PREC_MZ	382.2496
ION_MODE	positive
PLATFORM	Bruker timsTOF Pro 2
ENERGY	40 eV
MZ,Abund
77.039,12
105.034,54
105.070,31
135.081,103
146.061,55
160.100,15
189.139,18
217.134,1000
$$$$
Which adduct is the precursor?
[M+H]+
Give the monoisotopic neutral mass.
381.2416
What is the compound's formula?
C23H31N3O2
Top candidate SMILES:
CCN1CCN(c2ccc(C(=O)N(C)CCc3ccccc3OC)cc2)CC1
